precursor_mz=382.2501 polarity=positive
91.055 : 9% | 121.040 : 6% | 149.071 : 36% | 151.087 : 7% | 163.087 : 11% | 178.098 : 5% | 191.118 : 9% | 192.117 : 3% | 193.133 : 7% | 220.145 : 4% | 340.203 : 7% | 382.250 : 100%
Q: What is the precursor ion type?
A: [M+H]+
Q: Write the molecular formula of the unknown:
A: C23H31N3O2
Q: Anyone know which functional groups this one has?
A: amide; alcohol; benzene ring; pyridine; piperidine
Q: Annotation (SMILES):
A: CCCN(CC)c1ccc(C(=O)N2CCCC(CO)(c3ccccc3)C2)cn1
Q: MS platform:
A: Bruker timsTOF Pro 2
Q: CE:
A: stepped 20/40/60 eV
Q: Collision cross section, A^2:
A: 199.3
